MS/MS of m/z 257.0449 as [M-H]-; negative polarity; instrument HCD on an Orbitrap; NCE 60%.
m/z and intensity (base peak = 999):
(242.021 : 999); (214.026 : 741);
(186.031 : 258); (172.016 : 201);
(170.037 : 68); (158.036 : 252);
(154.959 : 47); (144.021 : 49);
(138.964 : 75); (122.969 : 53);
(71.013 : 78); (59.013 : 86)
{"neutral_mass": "258.0528", "fragments": "242.021 C13H6O5-, 214.026 C12H6O4-", "neutral_losses": "CH3 (a methyl radical) to 242.021", "formula": "C14H10O5", "rdbe": "10", "groups": "phenol; methoxy; benzene ring", "name": "Gentisin", "smiles": "COc1cc(O)c2c(=O)c3cc(O)ccc3oc2c1", "main_family": "Gentianaceae"}
